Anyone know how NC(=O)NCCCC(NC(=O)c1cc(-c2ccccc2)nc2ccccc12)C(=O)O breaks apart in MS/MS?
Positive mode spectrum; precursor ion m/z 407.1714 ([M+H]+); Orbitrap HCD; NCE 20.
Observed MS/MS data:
high (> 30 %): 390.145 [C22H20N3O4+] / 407.172 [C22H23N4O4+] / 232.076 [C16H10NO+]
mid (5–30 %): 364.165 [C21H22N3O3+] / 250.086 / 249.102 [C16H13N2O+]
low (≤ 5 %): 346.157
